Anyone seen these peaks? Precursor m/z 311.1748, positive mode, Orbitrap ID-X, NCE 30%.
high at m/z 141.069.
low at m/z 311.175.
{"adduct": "[M+H]+", "formula": "C19H22N2O2", "name": "N-cyclopropyl-4-[(naphthalen-1-yl)methyl]morpholine-2-carboxamide", "smiles": "O=C(NC1CC1)C1CN(Cc2cccc3ccccc23)CCO1"}
